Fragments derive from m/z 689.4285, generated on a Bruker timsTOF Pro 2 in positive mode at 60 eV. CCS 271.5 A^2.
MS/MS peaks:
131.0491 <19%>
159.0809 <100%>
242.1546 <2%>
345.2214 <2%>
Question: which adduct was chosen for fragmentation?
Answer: [2M+H]+
Question: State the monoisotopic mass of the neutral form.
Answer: 344.2100
Question: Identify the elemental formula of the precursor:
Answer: C40H57N4O6+
Question: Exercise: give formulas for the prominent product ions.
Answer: 159.0809 C11H11O+; 131.0491 C9H7O+
Question: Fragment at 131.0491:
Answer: C9H7O+
Question: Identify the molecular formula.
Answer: C20H28N2O3
Question: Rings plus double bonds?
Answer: 8
Question: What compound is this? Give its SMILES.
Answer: CCOC(=O)N(C)C1CCN(C(=O)c2ccc(C3CCC3)cc2)CC1
